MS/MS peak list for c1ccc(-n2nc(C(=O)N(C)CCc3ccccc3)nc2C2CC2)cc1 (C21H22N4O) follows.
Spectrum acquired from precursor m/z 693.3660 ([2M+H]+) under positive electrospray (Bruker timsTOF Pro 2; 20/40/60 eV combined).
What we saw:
strong (>30%): 347.1878 [C21H23N4O+]
medium (5-30%): 243.1247 [C13H15N4O+] 212.0825 [C12H10N3O+]
weak (<5%): 105.0702 [C8H9+]
Collision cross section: 259.8
